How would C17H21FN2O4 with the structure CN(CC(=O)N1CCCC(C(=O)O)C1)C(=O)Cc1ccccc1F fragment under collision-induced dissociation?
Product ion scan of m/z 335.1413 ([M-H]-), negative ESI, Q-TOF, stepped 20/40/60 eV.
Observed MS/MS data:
199.109 [100] [C9H15N2O3-] 128.071 [30] [C6H10NO2-] 155.119 [28] [C8H15N2O-] 335.143 [22] [C17H20FN2O4-] 109.046 [6] [C7H6F-] 87.057 [5] [C3H7N2O-] 135.025 [2] [C8H4FO-]
Collision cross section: 179.5
